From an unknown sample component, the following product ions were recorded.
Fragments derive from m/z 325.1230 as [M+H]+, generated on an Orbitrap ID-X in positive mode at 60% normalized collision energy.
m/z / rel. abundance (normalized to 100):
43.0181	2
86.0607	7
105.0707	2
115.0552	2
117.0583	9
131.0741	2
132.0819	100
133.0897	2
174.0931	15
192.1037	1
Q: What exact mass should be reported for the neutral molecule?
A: 324.1144
Q: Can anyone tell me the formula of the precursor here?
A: C15H21N2O4S+
Q: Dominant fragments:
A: 132.0819 C9H10N+, 117.0583 C8H7N+, 86.0607 C4H8NO+
Q: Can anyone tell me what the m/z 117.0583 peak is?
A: C8H7N+
Q: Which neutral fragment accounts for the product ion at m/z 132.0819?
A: C6H11NO4S
Q: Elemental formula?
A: C15H20N2O4S
Q: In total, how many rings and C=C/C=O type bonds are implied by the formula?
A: 7
Q: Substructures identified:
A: amide, sulfonamide, benzene ring, morpholine
Q: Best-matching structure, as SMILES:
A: c12cc(S(=O)(=O)N3CCOCC3)c(C)cc1CCN2C(C)=O
Q: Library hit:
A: 1-[5-METHYL-6-(MORPHOLINE-4-SULFONYL)-2,3-DIHYDRO-1H-INDOL-1-YL]ETHAN-1-ONE
